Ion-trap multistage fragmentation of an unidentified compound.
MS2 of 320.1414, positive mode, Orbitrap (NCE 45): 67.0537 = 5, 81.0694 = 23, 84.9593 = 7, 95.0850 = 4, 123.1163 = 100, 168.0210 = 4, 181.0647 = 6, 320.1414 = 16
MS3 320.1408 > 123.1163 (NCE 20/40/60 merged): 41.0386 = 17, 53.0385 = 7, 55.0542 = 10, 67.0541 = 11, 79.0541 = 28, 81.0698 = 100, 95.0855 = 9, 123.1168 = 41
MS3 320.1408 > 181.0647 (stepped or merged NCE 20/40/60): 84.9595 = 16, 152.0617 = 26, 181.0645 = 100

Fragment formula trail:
C18H23ClNO2+ -(C9H8ClNO2)-> C9H15+
Q: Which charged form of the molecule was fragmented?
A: [M+H]+
Q: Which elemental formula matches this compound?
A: C18H22ClNO2
Q: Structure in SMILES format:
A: Cc1c(Cl)cccc1NC(=O)C12CCC(C)(C(=O)C1)C2(C)C
Q: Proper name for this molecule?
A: N-(3-chloro-2-methylphenyl)-4,7,7-trimethyl-3-oxobicyclo[2.2.1]heptane-1-carboxamide
